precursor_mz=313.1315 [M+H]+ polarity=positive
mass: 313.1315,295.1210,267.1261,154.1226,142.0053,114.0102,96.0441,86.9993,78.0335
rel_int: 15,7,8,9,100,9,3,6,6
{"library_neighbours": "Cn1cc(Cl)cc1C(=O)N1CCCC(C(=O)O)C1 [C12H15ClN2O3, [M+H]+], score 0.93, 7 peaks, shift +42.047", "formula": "C15H21ClN2O3", "smiles": "Cn1cc(Cl)cc1C(=O)N1CCCC(C(C)(C)C(=O)O)C1", "instrument": "Orbitrap ID-X", "collision_energy": "merged NCE 20/30/60"}
